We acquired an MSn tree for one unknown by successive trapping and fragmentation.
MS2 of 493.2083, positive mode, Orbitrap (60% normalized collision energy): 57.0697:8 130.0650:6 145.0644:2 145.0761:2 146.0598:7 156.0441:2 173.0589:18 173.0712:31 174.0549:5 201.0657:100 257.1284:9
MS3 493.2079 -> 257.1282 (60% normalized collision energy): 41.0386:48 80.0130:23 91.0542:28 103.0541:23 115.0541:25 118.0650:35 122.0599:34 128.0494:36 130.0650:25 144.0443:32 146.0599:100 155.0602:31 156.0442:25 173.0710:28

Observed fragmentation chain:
C26H29N4O6+ -(C11H12N2O4)-> C15H17N2O2+
{"adduct": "[M+H]+", "formula": "C26H28N4O6", "name": "6-(4-BUTOXYPHENYL)-2-{[3-(3,4,5-TRIMETHOXYPHENYL)-1,2,4-OXADIAZOL-5-YL]METHYL}-2,3-DIHYDROPYRIDAZIN-3-ONE", "smiles": "c1cc(-c2ccc(OCCCC)cc2)nn(Cc2nc(-c3cc(OC)c(OC)c(OC)c3)no2)c1=O"}
